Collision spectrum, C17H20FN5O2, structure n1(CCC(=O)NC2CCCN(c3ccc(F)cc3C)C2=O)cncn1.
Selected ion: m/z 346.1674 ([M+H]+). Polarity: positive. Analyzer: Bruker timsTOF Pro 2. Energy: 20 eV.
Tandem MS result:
124.0511 = 100
178.1032 = 3 "C11H13FN+"
223.1249 = 14 "C12H16FN2O+"
235.1256 = 3 "C13H16FN2O+"
259.1248 = 19 "C15H16FN2O+"
277.1355 = 70 "C15H18FN2O2+"
328.1575 = 10 "C17H19FN5O+"
346.1681 = 95 "C17H21FN5O2+"
Collision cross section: 174.5
